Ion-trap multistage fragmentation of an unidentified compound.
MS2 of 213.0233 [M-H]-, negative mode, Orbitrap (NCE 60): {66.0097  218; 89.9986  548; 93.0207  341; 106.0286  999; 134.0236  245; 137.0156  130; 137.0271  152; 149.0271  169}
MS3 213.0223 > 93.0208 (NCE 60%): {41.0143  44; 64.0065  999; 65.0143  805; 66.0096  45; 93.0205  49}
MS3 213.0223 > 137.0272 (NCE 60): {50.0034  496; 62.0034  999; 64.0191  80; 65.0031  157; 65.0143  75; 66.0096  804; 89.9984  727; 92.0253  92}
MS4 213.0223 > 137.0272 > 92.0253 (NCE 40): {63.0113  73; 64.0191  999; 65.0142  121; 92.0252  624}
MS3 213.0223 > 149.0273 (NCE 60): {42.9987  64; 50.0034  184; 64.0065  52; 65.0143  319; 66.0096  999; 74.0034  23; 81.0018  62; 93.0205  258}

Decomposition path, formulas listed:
C7H3F2N4O2- -(CHFO2)-> C6H2FN4-
1. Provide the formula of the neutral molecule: C7H4F2N4O2
2. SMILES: O=C(O)c1cnc2ncnn2c1C(F)F
